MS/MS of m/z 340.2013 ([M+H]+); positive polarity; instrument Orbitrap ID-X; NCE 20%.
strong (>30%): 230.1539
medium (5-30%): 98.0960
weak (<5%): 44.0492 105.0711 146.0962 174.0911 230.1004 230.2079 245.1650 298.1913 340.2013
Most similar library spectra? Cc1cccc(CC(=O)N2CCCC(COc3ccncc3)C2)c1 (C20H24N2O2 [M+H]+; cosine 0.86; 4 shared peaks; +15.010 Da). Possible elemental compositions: C10H23F2N9O2 (-0.7 ppm), C20H25N3O2 (-1.9 ppm), C13H22FN9O (+2.6 ppm), C12H27ClFN7O (-2.8 ppm), C14H31Cl2N5 (-4.8 ppm); 14 CHNOPSFCl formulas within 5 ppm. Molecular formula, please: C20H25N3O2. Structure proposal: c1cc(CC(=O)N2CCCC(COc3ncc(C)cn3)C2)ccc1C.
